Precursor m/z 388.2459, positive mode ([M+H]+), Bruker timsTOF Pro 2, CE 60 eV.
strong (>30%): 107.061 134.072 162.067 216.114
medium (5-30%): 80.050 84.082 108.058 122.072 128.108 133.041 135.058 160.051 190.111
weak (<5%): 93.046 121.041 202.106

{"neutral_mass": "387.2383", "candidate_formulas": "C19H29N7O2 (+0.9 ppm), C14H32F3N7S (-1.5 ppm), C18H33F4NO3 (-2.7 ppm), C19H34FN3O2S (+7.9 ppm), C17H36F2NO4P (+9.4 ppm); 39 CHNOPSFCl formulas within 10 ppm", "formula": "C19H29N7O2", "groups": "amide, tertiary amine, morpholine, pyrrolidine, pyrazole", "smiles": "Cc1c(C(=O)N2CCCC2CN2CC(C)OC(C)C2)nnn1-c1cnn(C)c1"}
